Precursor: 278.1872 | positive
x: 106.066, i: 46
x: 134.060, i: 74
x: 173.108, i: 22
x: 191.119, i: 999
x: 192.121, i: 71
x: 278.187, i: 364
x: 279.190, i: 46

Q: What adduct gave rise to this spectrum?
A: [M+H]+
Q: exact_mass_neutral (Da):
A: 277.1790
Q: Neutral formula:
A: C15H23N3O2
Q: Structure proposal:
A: CCc1cccnc1C(=O)NCC(C)N1CCOCC1
Q: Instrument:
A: Bruker timsTOF Pro 2
Q: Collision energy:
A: 20 eV
